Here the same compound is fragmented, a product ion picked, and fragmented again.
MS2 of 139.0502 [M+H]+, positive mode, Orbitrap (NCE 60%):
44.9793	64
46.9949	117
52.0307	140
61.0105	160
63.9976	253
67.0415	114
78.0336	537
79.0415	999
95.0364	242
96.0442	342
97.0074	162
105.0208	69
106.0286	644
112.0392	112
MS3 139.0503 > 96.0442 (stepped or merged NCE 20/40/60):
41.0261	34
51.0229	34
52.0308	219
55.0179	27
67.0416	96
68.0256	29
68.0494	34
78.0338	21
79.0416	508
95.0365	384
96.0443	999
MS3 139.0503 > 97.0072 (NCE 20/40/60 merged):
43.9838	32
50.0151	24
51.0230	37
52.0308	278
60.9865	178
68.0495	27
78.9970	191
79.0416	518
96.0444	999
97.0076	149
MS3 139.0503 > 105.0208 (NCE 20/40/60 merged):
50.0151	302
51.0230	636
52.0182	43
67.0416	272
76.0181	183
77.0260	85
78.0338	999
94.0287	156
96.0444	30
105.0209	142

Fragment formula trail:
C6H7N2O2+ -(CHNO)-> C5H6NO+
C6H7N2O2+ -(H4NO)-> C6H3NO+
{"formula": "C6H6N2O2", "smiles": "NC(=O)c1ccc[n+]([O-])c1", "name": "Nicotinamide N-oxide"}
